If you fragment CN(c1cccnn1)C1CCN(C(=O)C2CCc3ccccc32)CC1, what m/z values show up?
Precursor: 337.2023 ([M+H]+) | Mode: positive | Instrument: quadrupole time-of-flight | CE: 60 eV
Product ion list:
mz: 84.081, int: 7
mz: 91.054, int: 16
mz: 110.072, int: 17
mz: 115.055, int: 34
mz: 117.070, int: 100
CCS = 176.1
